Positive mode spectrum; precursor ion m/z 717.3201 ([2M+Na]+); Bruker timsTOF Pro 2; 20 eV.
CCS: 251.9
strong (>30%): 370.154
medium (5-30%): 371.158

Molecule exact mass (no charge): 347.1645
Formula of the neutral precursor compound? C18H22FN3O3
Formula, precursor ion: C36H44F2N6NaO6+
What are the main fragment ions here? 370.154 C18H22FN3NaO3+
How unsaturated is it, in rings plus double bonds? 9
